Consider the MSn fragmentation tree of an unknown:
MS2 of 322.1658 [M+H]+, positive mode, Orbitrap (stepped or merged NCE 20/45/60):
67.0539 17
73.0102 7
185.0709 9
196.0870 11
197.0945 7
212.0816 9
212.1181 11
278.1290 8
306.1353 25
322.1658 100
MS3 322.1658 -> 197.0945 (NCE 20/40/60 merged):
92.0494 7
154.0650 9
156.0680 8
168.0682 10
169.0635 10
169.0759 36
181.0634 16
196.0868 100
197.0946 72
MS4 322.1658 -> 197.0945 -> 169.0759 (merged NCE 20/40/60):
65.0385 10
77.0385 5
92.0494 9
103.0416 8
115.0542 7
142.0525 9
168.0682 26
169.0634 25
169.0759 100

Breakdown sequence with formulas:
C18H20N5O+ -(C6H9N2O)-> C12H11N3+ -(CH2N)-> C11H9N2+
Question: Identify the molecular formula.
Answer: C18H19N5O
Question: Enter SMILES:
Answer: Cc1ccc(Oc2ccc(Nc3cc(C(C)C)ncn3)cc2)nn1
